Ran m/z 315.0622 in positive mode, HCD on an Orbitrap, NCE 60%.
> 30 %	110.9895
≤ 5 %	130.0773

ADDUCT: [M+H]+
CANDIDATE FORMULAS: C16H14N2OS2 (+0.5 ppm), C8H16ClN4O5P (+0.8 ppm), C14H16FO3PS (+2.4 ppm), C10H11ClF4N4O (-2.6 ppm), C15H10N2O6 (+3.3 ppm); 39 CHNOPSFCl formulas within 5 ppm
FORMULA: C16H14N2OS2
PRECURSOR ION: C16H15N2OS2+
FRAGMENTS: 110.9895 C5H3OS+
GROUPS: amide; benzene ring; thiophene; thiazole
SMILES: Cc1ccc(C)c(-c2csc(NC(=O)c3cccs3)n2)c1
